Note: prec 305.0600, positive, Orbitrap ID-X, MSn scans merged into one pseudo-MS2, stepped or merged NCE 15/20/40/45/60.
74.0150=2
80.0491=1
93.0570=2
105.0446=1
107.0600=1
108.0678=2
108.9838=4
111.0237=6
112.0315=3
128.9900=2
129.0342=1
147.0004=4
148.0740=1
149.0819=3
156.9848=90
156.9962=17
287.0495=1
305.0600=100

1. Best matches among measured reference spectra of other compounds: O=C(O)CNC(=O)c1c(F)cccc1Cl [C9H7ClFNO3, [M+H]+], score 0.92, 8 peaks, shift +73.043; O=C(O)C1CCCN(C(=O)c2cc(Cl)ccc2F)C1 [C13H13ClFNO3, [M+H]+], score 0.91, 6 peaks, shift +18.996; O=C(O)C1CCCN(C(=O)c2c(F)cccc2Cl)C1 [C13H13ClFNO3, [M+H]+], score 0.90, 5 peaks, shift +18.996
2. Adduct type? [M+H]+
3. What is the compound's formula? C14H10ClFN4O
4. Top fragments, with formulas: 156.9848 C7H3ClFO+, 108.9838 C6H2Cl+
5. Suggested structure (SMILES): Cc1ccn2c(NC(=O)c3cc(F)ccc3Cl)nnc2c1
